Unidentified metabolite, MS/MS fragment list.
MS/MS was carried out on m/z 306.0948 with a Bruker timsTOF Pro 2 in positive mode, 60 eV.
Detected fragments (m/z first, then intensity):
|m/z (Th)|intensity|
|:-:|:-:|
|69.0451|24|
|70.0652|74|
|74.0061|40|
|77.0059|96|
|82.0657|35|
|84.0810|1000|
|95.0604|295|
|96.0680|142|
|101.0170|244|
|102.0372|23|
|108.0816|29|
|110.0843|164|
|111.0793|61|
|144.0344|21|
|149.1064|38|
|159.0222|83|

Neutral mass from [M+H]+: 306.0948 - 1.0073 = 305.0875 Da.
46 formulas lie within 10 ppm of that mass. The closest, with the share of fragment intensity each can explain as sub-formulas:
C9H13F2N7OS +1.6 ppm, 100%
C11H19N3O3S2 +2.4 ppm, 100%
C7H18F2N5O2PS -3.8 ppm, 100%
Result: C11H19N3O3S2 (+2.4 ppm, RDBE 4). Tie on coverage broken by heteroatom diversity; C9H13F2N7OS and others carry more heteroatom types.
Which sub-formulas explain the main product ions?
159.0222 C5H7N2O2S+, loss of C6H13NOS
101.0170 C3H5N2S+, loss of C8H15NO3S
96.0680 C5H8N2+, loss of C6H12NO3S2
95.0604 C5H7N2+, loss of C6H13NO3S2
84.0810 C5H10N+, loss of C6H10N2O3S2
77.0059 C2H5OS+, loss of C9H15N3O2S
70.0652 C4H8N+, loss of C7H12N2O3S2
Structural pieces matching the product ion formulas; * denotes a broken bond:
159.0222 *S(=O)(=O)c1cn(C)c(C)n1
96.0680 *c1cn(C)c(C)n1
95.0604 *c1cn(C)c(C)n1
77.0059 *CCS(*)=O
In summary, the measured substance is Cc1nc(S(=O)(=O)N2CCS(=O)C(C)(C)C2)cn1C, of composition C11H19N3O3S2.
